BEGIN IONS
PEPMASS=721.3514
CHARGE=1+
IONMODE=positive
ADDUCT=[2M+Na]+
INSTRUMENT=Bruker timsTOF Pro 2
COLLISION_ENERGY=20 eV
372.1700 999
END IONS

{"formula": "C18H24FN3O3", "precursor_ion": "C36H48F2N6NaO6+"}
